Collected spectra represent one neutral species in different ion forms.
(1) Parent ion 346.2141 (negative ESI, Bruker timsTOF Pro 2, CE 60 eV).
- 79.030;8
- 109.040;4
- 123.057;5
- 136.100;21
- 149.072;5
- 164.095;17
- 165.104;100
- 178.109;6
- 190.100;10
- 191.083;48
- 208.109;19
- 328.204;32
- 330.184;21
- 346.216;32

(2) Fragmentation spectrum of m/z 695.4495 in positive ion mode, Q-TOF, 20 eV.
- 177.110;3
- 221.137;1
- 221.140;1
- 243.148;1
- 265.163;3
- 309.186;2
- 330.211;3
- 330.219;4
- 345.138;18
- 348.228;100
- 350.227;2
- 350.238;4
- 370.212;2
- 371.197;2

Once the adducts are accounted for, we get 347.2214 from 346.2141 as [M-H]-, 347.2211 from 695.4495 as [2M+H]+.
1. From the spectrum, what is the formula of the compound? C19H29N3O3
2. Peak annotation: from the [M-H]- precursor, 330.184 C18H24N3O3-; 328.204 C19H26N3O2-; 208.109 C10H14N3O2-; 191.083 C10H11N2O2-; 165.104 C9H13N2O-
3. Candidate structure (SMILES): c1(=O)[nH]c(C(C)(C)C)nc(C)c1C(=O)N1CCC2(O)CCCCC2C1
4. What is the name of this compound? 5-(4a-hydroxy-decahydroisoquinoline-2-carbonyl)-2-tert-butyl-6-methyl-3,4-dihydropyrimidin-4-one
